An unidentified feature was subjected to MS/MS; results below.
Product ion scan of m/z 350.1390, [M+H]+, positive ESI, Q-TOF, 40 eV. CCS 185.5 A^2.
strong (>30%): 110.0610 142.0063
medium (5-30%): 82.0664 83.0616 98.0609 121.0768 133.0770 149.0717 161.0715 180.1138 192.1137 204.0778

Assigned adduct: [M+H]+. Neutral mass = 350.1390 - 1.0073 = 349.1317 Da.
formula_candidates=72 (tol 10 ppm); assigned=C16H20ClN5O2; error=+3.4 ppm; rdbe=9
Key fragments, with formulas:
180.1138 C9H14N3O+, loss of C7H7ClN2O
161.0715 C9H9N2O+, loss of C7H12ClN3O
149.0717 C8H9N2O+, loss of C8H12ClN3O
142.0063 C6H5ClNO+, loss of C10H16N4O
121.0768 C7H9N2+, loss of C9H12ClN3O2
110.0610 C6H8NO+, loss of C10H13ClN4O
83.0616 C4H7N2+, loss of C12H14ClN3O2
Each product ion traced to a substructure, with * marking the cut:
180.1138 *C1CC(=O)N(C)C1c1nccn1C
142.0063 *C(=O)c1cc(Cl)cn1C
110.0610 *CC1CC(=O)N(C)C1*
83.0616 *c1nccn1C
Identified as CN1C(=O)CC(CNC(=O)c2cc(Cl)cn2C)C1c1nccn1C (molecular formula C16H20ClN5O2).
